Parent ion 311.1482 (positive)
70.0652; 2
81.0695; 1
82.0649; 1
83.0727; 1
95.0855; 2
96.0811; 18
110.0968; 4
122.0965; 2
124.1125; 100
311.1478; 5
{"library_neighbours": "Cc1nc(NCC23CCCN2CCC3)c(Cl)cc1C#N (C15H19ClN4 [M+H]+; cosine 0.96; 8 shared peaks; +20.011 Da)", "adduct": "[M+H]+", "candidate_formulas": "C15H17F3N4 (+1.3 ppm), C9H22N6O4S (-4.5 ppm), C17H20F2O3 (+9.3 ppm), C11H24Cl2N6 (-9.8 ppm); 33 CHNOPSFCl formulas within 10 ppm", "formula": "C15H17F3N4", "fragments": "124.1125 C8H14N+; 110.0968 C7H12N+; 96.0811 C6H10N+", "groups": "tertiary amine; nitrile; pyridine; pyrrolidine; trifluoromethyl", "smiles": "N#Cc1ccc(C(F)(F)F)nc1NCC12CCCN1CCC2", "instrument": "Bruker timsTOF Pro 2", "collision_energy": "40 eV", "ccs": "163.8"}
